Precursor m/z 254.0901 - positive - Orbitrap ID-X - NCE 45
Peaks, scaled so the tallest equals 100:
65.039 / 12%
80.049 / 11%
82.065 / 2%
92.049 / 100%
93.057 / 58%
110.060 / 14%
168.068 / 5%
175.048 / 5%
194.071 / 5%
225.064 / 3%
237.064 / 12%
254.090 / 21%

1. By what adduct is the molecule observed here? [M+H]+
2. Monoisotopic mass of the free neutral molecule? 253.0827
3. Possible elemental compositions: C7H16N3O5P (+0.3 ppm), C8H16ClN3O4 (-0.4 ppm), C12H10F3N3 (+0.6 ppm), C10H7N9 (+1.5 ppm), C7H8FN9O (-3.0 ppm); 8 CHNOPSFCl formulas within 5 ppm
4. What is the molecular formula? C12H10F3N3
5. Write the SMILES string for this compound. FC(F)(F)c1ccnc(NCc2cccnc2)c1
6. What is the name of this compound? N-[(pyridin-3-yl)methyl]-4-(trifluoromethyl)pyridin-2-amine
